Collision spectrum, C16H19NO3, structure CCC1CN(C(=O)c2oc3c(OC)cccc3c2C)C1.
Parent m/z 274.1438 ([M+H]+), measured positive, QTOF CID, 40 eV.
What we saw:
189.055 <100%> = C11H9O3+ | 133.065 <31%> = C9H9O+ | 103.055 <16%> = C8H7+ | 174.032 <12%> | 118.042 <9%> = C8H6O+
161.060 <5%> = C10H9O2+ | 146.037 <4%> = C9H6O2+ | 77.039 <3%> = C6H5+ | 90.047 <3%>
CCS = 162.8
